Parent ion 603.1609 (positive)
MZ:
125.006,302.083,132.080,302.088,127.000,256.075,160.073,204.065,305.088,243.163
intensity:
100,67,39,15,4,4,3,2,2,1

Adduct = [2M+H]+
Neutral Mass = 301.0773
Formula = C16H15NO3S
Fragments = 302.083 C16H16NO3S+, 132.080 C9H10N+, 125.006 C6H5OS+
Smiles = Cc1ccc(C(=O)N2CCC(C(=O)O)c3ccccc32)s1
Instrument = Bruker timsTOF Pro 2
Collision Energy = 20/40/60 eV combined
Ccs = 223.7
